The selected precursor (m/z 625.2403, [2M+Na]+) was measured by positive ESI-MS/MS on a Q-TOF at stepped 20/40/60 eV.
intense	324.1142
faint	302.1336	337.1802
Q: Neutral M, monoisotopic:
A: 301.1249
Q: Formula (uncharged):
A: C16H19N3OS
Q: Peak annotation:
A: 324.1142 C16H19N3NaOS+
Q: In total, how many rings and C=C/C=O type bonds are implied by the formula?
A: 9
